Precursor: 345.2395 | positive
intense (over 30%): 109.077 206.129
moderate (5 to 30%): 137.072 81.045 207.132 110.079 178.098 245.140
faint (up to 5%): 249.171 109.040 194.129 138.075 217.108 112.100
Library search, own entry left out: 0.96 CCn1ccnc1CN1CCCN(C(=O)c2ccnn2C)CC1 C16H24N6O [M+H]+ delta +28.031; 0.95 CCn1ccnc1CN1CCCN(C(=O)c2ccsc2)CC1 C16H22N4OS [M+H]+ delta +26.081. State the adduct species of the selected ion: [M+H]+. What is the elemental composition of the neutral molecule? C18H28N6O. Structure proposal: CCn1ccnc1CN1CCCN(C(=O)c2cc(C)nn2CC)CC1. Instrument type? Bruker timsTOF Pro 2. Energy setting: 40 eV. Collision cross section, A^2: 183.8.
